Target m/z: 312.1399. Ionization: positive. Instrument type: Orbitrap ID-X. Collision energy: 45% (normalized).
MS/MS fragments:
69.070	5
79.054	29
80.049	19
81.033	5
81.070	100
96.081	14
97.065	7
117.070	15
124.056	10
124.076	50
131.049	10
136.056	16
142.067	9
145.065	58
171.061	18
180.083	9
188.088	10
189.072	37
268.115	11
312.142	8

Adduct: [M+H-H2O]+
Formula: C17H20BNO5
Smiles: O=C(NC(Cc1coc2ccccc12)B(O)O)C1CC2CCC1O2
